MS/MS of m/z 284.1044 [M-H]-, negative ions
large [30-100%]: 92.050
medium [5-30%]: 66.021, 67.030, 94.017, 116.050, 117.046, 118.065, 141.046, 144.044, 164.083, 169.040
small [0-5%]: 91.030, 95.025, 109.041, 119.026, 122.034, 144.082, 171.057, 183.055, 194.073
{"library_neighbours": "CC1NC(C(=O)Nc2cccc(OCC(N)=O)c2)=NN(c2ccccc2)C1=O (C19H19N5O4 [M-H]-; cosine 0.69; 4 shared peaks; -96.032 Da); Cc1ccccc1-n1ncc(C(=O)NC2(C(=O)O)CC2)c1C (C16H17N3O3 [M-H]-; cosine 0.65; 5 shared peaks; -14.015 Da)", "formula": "C15H15N3O3", "fragments": "169.040 C10H5N2O-, 164.083 C8H10N3O-, 141.046 C9H5N2-, 94.017 C4H2N2O-, 67.030 C3H3N2-", "smiles": "O=C(O)C1CCCN1C(=O)c1cncn1-c1ccccc1", "instrument": "Bruker timsTOF Pro 2", "collision_energy": "60 eV", "ccs": "167.4"}
